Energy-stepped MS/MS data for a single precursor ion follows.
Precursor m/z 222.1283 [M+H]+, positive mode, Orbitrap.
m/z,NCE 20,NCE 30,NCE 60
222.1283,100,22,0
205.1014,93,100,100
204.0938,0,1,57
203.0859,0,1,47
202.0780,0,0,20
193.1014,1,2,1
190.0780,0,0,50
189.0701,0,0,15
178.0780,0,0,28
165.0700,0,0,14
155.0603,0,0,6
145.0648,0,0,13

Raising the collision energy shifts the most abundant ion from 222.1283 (C16H16N+) to 205.1014 (C16H13+).
Q: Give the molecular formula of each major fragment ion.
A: 205.1014 C16H13+; 204.0938 C16H12+; 190.0780 C15H10+; 189.0701 C15H9+; 178.0780 C14H10+
Q: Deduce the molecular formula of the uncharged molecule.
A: C16H15N
Q: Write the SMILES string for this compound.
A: CC12NC(Cc3ccccc31)c1ccccc12
